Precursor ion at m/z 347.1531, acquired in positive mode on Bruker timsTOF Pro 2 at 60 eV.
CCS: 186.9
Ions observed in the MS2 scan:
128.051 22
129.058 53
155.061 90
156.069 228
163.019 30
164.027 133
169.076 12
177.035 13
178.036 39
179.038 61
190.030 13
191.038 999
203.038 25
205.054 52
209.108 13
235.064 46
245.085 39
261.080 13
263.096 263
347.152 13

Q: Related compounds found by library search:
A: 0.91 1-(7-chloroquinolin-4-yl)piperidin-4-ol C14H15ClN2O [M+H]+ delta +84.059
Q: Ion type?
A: [M+H]+
Q: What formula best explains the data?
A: C19H23ClN2O2
Q: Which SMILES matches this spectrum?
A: c1c(Cl)ccc2nccc(N3CCC(OC4CCOCC4)CC3)c12
Q: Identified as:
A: 6-chloro-4-[4-(oxan-4-yloxy)piperidin-1-yl]quinoline
